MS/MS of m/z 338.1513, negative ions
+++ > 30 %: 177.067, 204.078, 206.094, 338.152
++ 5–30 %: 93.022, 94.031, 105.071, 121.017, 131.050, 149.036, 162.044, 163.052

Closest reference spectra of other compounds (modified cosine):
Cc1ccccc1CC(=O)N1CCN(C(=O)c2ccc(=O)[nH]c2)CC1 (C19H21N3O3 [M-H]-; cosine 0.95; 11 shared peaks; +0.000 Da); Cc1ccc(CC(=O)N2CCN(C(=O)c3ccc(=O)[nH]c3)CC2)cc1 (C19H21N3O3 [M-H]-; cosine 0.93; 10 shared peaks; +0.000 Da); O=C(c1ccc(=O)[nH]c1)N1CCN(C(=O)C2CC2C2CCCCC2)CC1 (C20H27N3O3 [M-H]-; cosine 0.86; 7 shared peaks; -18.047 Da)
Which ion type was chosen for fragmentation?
[M-H]-
What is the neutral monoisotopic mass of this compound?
339.1583
Possible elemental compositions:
C19H21N3O3 (+0.8 ppm), C7H21F4N9S (+2.7 ppm), C15H25F3NO2P (+3.2 ppm), C9H22FN9O2S (-4.6 ppm), C18H26ClNO3 (-4.6 ppm); 45 CHNOPSFCl formulas within 10 ppm
What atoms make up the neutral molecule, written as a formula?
C19H21N3O3
Exercise: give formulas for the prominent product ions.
206.094 C10H12N3O2-, 204.078 C10H10N3O2-, 177.067 C9H9N2O2-
Loss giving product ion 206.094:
C9H8O
Compute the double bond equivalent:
11
Report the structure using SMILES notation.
Cc1cccc(CC(=O)N2CCN(C(=O)c3ccc(=O)[nH]c3)CC2)c1
MS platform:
Bruker timsTOF Pro 2
Energy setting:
40 eV
CCS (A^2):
194.0
